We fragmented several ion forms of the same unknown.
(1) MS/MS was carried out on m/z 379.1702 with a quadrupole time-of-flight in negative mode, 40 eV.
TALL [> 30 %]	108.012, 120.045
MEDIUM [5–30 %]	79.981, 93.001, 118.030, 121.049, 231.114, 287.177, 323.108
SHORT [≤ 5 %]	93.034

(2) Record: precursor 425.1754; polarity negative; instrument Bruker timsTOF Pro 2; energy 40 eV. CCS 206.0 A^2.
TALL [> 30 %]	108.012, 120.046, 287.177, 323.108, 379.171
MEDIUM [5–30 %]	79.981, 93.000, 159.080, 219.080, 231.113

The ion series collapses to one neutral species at 380.1775 from 379.1702 as [M-H]-; 380.1772 from 425.1754 as [M+HCOO]-.
- Which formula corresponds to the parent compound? C19H28N2O4S
- MS2 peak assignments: from the [M+HCOO]- precursor, 379.171 C19H27N2O4S-, 323.108 C15H19N2O4S-, 287.177 C17H23N2O2-, 120.046 C7H6NO-, 108.012 C2H6NO2S-
- Can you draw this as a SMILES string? CCS(=O)(=O)N1CCC(C(=O)NC2CC(C)(C)Oc3ccccc32)CC1
- What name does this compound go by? N-(2,2-dimethyl-3,4-dihydro-2H-1-benzopyran-4-yl)-1-(ethanesulfonyl)piperidine-4-carboxamide
